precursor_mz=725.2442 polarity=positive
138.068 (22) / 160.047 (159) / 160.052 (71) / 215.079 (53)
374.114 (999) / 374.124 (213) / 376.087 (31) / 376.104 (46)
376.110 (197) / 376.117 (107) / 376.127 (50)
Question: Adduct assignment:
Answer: [2M+Na]+
Question: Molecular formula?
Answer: C16H19ClFN5O
Question: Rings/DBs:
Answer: 9
Question: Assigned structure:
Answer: Cc1cc(CNC(=O)N2CCN(c3ccc(F)cc3Cl)CC2)n[nH]1
Question: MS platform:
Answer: Bruker timsTOF Pro 2
Question: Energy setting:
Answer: 60 eV
Question: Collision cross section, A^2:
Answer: 267.7
